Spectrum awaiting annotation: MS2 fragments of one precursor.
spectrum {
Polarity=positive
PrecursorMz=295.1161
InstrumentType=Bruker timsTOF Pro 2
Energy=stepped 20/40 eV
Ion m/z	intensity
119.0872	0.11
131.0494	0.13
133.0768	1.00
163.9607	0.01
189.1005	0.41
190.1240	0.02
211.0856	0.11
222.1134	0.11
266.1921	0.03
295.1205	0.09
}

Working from [M+Na]+: M = 295.1161 - 22.9892 = 272.1269 Da.
20 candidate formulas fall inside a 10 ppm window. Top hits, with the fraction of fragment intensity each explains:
C14H16N4O2 -1.6 ppm, 98%
C11H17FN4O3 -5.8 ppm, 98%
C12H21N2O3P -7.7 ppm, 92%
C10H12N10 +8.2 ppm, 97%
The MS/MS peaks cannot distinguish C14H16N4O2 from C11H17FN4O3. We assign C14H16N4O2 (-1.6 ppm error, RDBE 9).
Subformula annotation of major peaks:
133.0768 C8H9N2+, loss of C6H7N2NaO2
131.0494 C9H7O+, loss of C5H9N4NaO
Confirmed: Cc1nc(CN2CC(C)C(=O)Nc3ccccc32)no1 (C14H16N4O2).
